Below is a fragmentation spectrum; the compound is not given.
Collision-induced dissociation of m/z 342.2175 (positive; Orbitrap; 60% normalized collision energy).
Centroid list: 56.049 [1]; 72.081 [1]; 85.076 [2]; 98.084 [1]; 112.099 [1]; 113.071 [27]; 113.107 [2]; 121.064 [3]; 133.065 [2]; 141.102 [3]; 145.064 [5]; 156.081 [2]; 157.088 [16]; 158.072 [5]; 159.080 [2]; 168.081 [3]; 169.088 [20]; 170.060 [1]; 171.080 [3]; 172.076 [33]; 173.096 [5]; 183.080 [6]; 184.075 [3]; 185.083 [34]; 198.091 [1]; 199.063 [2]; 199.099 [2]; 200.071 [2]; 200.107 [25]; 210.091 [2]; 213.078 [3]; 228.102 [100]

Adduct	[M+H]+
Neutral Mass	341.2103
Precursor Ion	C20H28N3O2+
Fragments	228.102 C14H14NO2+; 185.083 C12H11NO+; 172.076 C11H10NO+
Formula	C20H27N3O2
Rdbe	9
Groups	amide; methoxy; tertiary amine; benzene ring
Smiles	O(C)c1ccc(-c2cc(C(=O)N3CCCN(C)CC3)n(CC)c2)cc1
Name	1-[1-ETHYL-4-(4-METHOXYPHENYL)-1H-PYRROLE-2-CARBONYL]-4-METHYL-1,4-DIAZEPANE
